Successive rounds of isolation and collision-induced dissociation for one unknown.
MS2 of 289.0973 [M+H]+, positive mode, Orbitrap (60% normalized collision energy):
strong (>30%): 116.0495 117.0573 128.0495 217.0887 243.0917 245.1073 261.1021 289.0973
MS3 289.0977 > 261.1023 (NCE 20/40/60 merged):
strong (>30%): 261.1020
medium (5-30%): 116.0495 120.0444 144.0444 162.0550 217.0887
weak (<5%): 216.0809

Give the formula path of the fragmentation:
C18H13N2O2+ -(CO)-> C17H13N2O+
1. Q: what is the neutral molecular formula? C18H12N2O2
2. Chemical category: Quinoline carboxylic acids
3. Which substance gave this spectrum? 2-(1H-indol-3-yl)quinoline-4-carboxylic acid
4. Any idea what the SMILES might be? O=C(O)c1cc(-c2c[nH]c3ccccc23)nc2ccccc12
